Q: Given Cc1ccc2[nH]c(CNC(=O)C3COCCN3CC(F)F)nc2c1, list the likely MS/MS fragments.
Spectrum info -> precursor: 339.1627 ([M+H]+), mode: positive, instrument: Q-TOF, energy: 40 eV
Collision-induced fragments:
{"peak_list": [[94.047, 36, "C3H6F2N+"], [120.063, 72, "C5H8F2N+"], [122.078, 101, "C5H10F2N+"], [145.077, 115, "C6H10FN2O+"], [150.073, 1000, "C6H10F2NO+"], [160.088, 20]]}
Collision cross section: 178.4
